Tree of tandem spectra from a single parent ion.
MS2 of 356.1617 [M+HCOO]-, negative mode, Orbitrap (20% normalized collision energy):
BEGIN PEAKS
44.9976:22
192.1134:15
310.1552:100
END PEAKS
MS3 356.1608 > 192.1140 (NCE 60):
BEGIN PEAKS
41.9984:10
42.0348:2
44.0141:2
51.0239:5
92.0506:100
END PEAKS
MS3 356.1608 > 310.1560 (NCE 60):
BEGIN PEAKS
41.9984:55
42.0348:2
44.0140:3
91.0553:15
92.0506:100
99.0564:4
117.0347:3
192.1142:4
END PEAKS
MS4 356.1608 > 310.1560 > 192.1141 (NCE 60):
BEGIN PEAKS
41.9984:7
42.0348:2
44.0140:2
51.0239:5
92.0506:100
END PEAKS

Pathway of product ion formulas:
C19H22N3O4- -(C9H8O3)-> C10H14N3O-
C19H22N3O4- -(CH2O2)-> C18H20N3O2- -(C8H6O)-> C10H14N3O-
FORMULA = C18H21N3O2
SMILES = Cc1ccc(C(=O)NCCCNC(=O)Cc2ccccc2)cn1
